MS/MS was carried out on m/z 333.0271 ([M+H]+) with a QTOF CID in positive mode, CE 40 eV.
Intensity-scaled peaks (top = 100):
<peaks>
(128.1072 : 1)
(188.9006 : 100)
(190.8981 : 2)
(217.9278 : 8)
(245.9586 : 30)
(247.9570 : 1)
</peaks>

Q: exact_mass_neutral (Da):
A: 332.0194
Q: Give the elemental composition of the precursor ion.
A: C12H18BrN2O2S+
Q: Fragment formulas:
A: 245.9586 C8H9BrNOS+, 217.9278 C6H5BrNOS+, 188.9006 C5H2BrOS+
Q: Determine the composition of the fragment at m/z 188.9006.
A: C5H2BrOS+
Q: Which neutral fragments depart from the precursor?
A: C4H9NO (morpholine) to 245.9586
Q: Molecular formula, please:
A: C12H17BrN2O2S
Q: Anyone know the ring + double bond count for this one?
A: 5
Q: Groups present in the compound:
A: amide, tertiary amine, morpholine, thiophene, aryl bromide
Q: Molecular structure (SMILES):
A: O=C(NCCCN1CCOCC1)c1csc(Br)c1
